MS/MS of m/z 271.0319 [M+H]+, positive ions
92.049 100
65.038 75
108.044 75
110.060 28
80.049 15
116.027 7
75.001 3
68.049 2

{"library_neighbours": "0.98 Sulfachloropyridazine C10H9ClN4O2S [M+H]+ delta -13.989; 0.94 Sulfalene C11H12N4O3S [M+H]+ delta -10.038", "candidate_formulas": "C9H10N4O2S2 (+0.4 ppm), C6H6ClF3N6O (+0.9 ppm), C11H5F3N2O3 (-2.2 ppm), C6H11FN4O3S2 (-3.8 ppm), C6H8F2N4O4S (+4.4 ppm); 22 CHNOPSFCl formulas within 5 ppm", "formula": "C9H10N4O2S2", "fragments": "116.027 C3H6N3S+; 92.049 C6H6N+", "name": "sulfamethizole", "smiles": "Cc1nnc(NS(=O)(=O)c2ccc(N)cc2)s1", "instrument": "Orbitrap ID-X", "collision_energy": "NCE 60"}
